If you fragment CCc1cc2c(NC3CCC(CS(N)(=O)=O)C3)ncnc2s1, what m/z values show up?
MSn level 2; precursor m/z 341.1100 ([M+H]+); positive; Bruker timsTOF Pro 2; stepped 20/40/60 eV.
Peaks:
strong (>30%): 180.060 341.111
medium (5-30%): 163.033 165.036
weak (<5%): 79.055 81.071 137.018 148.009 179.054 206.076
Collision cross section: 177.2
